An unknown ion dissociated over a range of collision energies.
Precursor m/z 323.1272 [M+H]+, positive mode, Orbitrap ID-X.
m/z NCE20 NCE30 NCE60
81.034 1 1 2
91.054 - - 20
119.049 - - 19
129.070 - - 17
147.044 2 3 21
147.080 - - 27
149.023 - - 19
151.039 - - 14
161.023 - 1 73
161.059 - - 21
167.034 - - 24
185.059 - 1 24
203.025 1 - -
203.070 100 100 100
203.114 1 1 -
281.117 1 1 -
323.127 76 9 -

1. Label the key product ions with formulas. 203.070 C12H11O3+, 185.059 C12H9O2+, 161.059 C10H9O2+, 161.023 C9H5O3+, 147.080 C10H11O+, 147.044 C9H7O2+, 129.070 C10H9+, 119.049 C8H7O+
2. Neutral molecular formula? C20H18O4
3. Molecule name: Isobavachromene
4. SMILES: c1(C(=O)C=Cc2ccc(O)cc2)ccc2c(c1O)C=CC(C)(C)O2
5. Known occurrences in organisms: Dorstenia poinsettifolia, Dorstenia barteri, Dorstenia mannii, Ulex parviflorus, among others
